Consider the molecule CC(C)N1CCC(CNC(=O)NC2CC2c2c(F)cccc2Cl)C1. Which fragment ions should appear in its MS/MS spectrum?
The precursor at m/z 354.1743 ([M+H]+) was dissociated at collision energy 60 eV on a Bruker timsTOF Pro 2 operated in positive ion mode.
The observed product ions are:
#mass,norm. int.,annotation
67.0424,3,C4H5N+
67.0552,3,C5H7+
70.0658,3,C4H8N+
80.0498,3,C5H6N+
82.0659,100,C5H8N+
84.0815,70,C5H10N+
112.1126,3,C7H14N+
124.1128,10,C8H14N+
126.1285,17,C8H16N+
127.0873,70,C6H11N2O+
131.0735,4,C9H9N+
133.0454,45,C9H6F+
134.0530,91,C9H7F+
143.0066,26,C7H5ClF+
143.1539,4,C8H19N2+
150.0719,5,C9H9FN+
169.0215,7,C9H7ClF+
169.1342,17,C9H17N2O+
186.0481,7,C9H10ClFN+
Collision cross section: 185.3
